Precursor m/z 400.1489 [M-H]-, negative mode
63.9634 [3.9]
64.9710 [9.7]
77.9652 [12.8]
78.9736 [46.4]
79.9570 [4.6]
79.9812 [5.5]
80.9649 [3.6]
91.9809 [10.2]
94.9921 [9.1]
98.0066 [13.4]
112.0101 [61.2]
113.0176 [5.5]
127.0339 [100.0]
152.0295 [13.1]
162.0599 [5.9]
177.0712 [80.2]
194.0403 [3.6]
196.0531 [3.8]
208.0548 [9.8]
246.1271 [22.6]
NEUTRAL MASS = 401.1555
CANDIDATE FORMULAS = C18H22F3N3O4 (-0.2 ppm), C16H27N5O3S2 (+1.6 ppm), C12H27N5O8S (-4.6 ppm); 116 CHNOPSFCl formulas within 10 ppm
FORMULA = C16H27N5O3S2
FRAGMENTS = 127.0339 C5H7N2S-, 112.0101 C4H4N2S-, 78.9736 HNO2S-
GROUPS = amide; sulfonamide; piperazine
SMILES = CNc1snc(C)c1C(=O)N1CCN(S(=O)(=O)N2CCCCCC2)CC1
INSTRUMENT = Bruker timsTOF Pro 2
COLLISION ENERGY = 60 eV
CCS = 194.7
